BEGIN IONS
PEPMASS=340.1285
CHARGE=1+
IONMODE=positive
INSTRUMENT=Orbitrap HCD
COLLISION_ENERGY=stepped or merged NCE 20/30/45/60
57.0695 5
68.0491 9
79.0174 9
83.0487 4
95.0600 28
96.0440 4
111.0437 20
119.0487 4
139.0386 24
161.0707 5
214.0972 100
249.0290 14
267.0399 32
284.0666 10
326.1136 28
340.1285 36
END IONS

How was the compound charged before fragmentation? [M+H]+
Top-ranked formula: C18H17N3O4
Best-matching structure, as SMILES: COC(=O)c1ccc(Cn2nc(C3CC3)n(-c3ccccc3)c2=O)o1
